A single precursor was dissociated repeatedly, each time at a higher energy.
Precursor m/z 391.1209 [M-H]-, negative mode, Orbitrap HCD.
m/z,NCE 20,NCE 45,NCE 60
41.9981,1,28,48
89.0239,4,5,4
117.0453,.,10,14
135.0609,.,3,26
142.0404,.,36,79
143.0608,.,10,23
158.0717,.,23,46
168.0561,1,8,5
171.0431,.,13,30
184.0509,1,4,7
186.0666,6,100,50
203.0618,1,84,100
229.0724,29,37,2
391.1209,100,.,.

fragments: 229.0724 C11H9N4O2-, 186.0666 C10H8N3O-, 158.0717 C9H8N3-, 143.0608 C9H7N2-, 135.0609 C9H8F-, 117.0453 C7H5N2-, 41.9981 CNO-
formula: C21H17FN4O3
smiles: CC1(c2cccc(-c3noc(C4CC4c4ccc(F)cc4)n3)c2)NC(=O)NC1=O
name: 5-(3-{5-[2-(4-fluorophenyl)cyclopropyl]-1,2,4-oxadiazol-3-yl}phenyl)-5-methylimidazolidine-2,4-dione
